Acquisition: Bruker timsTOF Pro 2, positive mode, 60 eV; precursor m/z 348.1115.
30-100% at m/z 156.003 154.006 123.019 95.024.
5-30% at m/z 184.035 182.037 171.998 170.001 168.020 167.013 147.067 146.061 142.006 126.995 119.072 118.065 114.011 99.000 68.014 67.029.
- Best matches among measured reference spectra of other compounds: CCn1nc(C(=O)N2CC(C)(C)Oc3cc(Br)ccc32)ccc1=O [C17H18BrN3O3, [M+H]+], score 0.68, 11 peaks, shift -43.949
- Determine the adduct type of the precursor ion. [M+H]+
- Candidate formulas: C17H18ClN3O3 (+1.6 ppm), C15H14F5N3O (-4.3 ppm), C16H15F2N5S (+7.5 ppm); 84 CHNOPSFCl formulas within 10 ppm
- Which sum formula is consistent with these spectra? C17H18ClN3O3
- Annotate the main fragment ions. 182.037 C9H9ClNO+, 170.001 C7H5ClNO2+, 154.006 C7H5ClNO+, 146.061 C9H8NO+, 123.019 C5H3N2O2+, 99.000 C5H4Cl+, 95.024 C4H3N2O+, 67.029 C3H3N2+
- Functional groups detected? amide, benzene ring, aryl chloride
- Please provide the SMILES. CCCn1nc(C(=O)N2CC(C)Oc3c(Cl)cccc32)ccc1=O
- Which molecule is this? 6-(8-chloro-2-methyl-3,4-dihydro-2H-1,4-benzoxazine-4-carbonyl)-2-propyl-2,3-dihydropyridazin-3-one
